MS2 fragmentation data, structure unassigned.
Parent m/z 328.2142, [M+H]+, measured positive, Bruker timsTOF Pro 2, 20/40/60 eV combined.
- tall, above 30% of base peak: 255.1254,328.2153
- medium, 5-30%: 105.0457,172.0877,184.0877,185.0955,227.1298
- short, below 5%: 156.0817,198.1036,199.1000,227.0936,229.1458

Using [M+H]+, the arithmetic 328.2142 - 1.0073 gives 327.2069 Da for M.
Note: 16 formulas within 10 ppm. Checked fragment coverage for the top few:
C18H25N5O +3.1 ppm, 92%
C14H30FNO6 +3.7 ppm, 63%
C18H33NS2 +4.5 ppm, 58%
C10H29N7O3S +5.1 ppm, 86%
Formula C18H25N5O matches the most product ion signal (+3.1 ppm, 9 rings plus double bonds).
Identify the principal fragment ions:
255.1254 C14H15N4O+, loss of C4H11N
229.1458 C13H17N4+, loss of C5H9NO
227.1298 C13H15N4+, loss of C5H11NO
198.1036 C12H12N3+, loss of C6H14N2O
184.0877 C11H10N3+, loss of C7H16N2O
172.0877 C10H10N3+, loss of C8H16N2O
105.0457 C6H5N2+, loss of C12H21N3O
Suggested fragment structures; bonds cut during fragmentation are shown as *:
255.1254 *C(=O)N1CCC(c2cc(-c3ccncc3)[nH]n2)CC1
229.1458 *N1CCC(c2cc(-c3ccncc3)[nH]n2)CC1
227.1298 *N1CCC(c2cc(-c3ccncc3)[nH]n2)CC1
Hit: N-methyl-N-(propan-2-yl)-4-[5-(pyridin-4-yl)-1H-pyrazol-3-yl]piperidine-1-carboxamide, C18H25N5O, CC(C)N(C)C(=O)N1CCC(c2cc(-c3ccncc3)[nH]n2)CC1
